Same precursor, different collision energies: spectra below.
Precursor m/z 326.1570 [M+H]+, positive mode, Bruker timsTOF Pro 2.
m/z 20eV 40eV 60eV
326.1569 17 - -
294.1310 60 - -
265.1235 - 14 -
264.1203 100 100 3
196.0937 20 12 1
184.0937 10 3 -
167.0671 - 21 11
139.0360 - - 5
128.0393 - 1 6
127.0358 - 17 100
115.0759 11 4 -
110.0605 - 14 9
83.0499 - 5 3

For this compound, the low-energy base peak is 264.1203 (C15H16F2NO+) and the high-energy base peak is 127.0358 (C7H5F2+).
Peak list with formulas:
294.1310 C16H18F2NO2+; 264.1203 C15H16F2NO+; 196.0937 C11H12F2N+; 184.0937 C10H12F2N+; 167.0671 C10H9F2+; 127.0358 C7H5F2+; 115.0759 C6H11O2+; 110.0605 C6H8NO+
Molecular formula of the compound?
C17H21F2NO3
Assigned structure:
COC1(C(=O)N2CCC(c3c(F)cccc3F)C2)CCOCC1
Molecule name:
3-(2,6-difluorophenyl)-1-(4-methoxyoxane-4-carbonyl)pyrrolidine
